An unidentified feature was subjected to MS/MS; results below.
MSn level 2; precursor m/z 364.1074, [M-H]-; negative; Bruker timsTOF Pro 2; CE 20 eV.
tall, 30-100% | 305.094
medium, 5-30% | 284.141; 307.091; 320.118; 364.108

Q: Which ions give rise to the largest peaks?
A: 320.118 C16H19ClN3O2-, 284.141 C16H18N3O2-
Q: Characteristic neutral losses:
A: CO2 (carbon dioxide) to 320.118
Q: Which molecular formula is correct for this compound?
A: C17H20ClN3O4
Q: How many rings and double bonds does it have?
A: 9
Q: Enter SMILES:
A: CCC(CC)n1nccc1C(=O)Nc1ccc(OCC(=O)O)c(Cl)c1
